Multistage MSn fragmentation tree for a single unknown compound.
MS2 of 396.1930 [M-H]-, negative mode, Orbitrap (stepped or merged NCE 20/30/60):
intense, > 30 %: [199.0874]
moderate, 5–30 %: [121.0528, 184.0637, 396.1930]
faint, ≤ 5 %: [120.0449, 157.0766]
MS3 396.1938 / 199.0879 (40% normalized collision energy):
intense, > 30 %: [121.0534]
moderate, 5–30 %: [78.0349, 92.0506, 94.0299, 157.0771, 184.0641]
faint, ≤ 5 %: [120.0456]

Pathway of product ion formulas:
C22H26N3O4-, minus C10H15NO3 gives C12H11N2O-
Which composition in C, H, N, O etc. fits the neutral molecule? C22H27N3O4
Report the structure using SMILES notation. Cc1cc(Oc2ccncc2)ccc1NC(=O)NCC12CCC(CO)(CC1)OC2
